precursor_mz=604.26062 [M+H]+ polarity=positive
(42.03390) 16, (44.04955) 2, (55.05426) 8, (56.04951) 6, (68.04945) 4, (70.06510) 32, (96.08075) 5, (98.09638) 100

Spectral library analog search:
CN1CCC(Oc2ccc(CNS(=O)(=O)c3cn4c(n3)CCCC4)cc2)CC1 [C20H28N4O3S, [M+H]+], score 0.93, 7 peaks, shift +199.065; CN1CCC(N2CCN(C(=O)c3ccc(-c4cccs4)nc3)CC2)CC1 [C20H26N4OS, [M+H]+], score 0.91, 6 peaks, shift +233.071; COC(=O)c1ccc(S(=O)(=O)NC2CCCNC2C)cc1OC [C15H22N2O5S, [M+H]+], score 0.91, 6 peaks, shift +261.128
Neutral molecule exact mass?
603.2525
Molecular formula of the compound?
C32H35ClFN7O2
For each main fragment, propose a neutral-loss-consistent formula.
98.09638 C6H12N+, 70.06510 C4H8N+, 56.04951 C3H6N+, 55.05426 C4H7+, 42.03390 C2H4N+
Are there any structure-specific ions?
70.06510 = pyrrolinium (proline/pyrrolidine immonium)
Annotated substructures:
amide; tertiary amine; aniline nitrogen; nitrile; benzene ring; piperazine; pyrrolidine
Can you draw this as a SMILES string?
c1(OCC2CCCN2C)nc2c(c(N3CCN(C(=O)C(=C)F)C(CC#N)C3)n1)CCN(c1cccc3cccc(Cl)c13)C2
Instrument:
Orbitrap ID-X, MSn scans merged into one pseudo-MS2
Which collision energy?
merged NCE 15/20/40/60
